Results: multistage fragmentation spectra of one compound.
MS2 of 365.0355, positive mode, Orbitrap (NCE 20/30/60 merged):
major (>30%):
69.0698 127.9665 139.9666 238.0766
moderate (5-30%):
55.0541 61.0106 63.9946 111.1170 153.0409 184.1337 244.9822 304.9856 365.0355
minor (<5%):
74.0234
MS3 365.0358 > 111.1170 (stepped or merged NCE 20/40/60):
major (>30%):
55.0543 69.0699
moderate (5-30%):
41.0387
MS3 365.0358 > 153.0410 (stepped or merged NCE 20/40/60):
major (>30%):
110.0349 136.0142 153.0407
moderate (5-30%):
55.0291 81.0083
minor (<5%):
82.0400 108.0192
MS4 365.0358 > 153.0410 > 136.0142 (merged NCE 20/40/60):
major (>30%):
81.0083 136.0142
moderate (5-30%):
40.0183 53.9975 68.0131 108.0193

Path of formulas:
C12H21Cl4N2O2+ -(C4H6Cl4N2O2)-> C8H15+
Anyone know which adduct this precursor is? [M+H]+. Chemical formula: C12H20Cl4N2O2. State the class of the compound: Organic acids and derivatives > Carboxylic acids and derivatives > Carboxylic acid derivatives. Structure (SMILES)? ClC(Cl)C(=O)NCCCCCCCCNC(=O)C(Cl)Cl.
